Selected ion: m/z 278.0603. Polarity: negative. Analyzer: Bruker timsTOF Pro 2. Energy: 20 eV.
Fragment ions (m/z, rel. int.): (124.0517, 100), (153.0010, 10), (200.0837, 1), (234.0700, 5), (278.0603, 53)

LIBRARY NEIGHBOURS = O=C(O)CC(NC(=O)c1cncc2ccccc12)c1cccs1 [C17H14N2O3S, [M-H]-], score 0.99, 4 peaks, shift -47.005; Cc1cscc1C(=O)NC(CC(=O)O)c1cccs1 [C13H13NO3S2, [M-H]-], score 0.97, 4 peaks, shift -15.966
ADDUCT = [M-H]-
NEUTRAL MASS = 279.0678
FORMULA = C12H13N3O3S
FRAGMENTS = 234.0700 C11H12N3OS-, 153.0010 C7H5O2S-, 124.0517 C5H6N3O-
SMILES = O=C(O)CC(NC(=O)c1ccnn1C)c1cccs1
